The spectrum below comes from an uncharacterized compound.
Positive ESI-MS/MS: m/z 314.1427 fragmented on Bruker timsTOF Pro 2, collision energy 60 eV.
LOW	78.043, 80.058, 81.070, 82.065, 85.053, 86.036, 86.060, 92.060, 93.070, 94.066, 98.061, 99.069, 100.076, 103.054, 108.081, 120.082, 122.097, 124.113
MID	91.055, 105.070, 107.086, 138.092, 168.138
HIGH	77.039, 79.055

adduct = [M+H]+
precursor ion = C15H24NO4S+
formula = C15H23NO4S
rdbe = 5
groups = amide; morpholine
smiles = O=C(CS(=O)(=O)C1CC1)N1CCOC2(CC3CCC2C3)C1
